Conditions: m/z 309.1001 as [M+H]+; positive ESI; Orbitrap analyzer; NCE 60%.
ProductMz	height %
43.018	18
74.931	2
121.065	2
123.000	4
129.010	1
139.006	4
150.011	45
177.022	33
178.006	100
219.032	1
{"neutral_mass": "308.0928", "formula": "C15H17ClN2O3", "fragments": "178.006 C9H5ClNO+; 177.022 C9H6ClN2+; 150.011 C8H5ClN+; 43.018 C2H3O+", "name": "3-(2-chlorophenyl)-N-(1-methoxypropan-2-yl)-5-methyl-1,2-oxazole-4-carboxamide", "smiles": "COCC(C)NC(=O)c1c(-c2ccccc2Cl)noc1C"}
